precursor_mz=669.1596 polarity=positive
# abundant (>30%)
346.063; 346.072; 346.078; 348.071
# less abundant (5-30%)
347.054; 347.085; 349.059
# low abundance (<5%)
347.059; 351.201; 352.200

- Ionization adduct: [2M+Na]+
- Molecule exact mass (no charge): 323.0837
- Molecular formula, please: C15H15ClFN3O2
- Which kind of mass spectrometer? Bruker timsTOF Pro 2
- Which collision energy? 20 eV
- CCS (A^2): 241.8
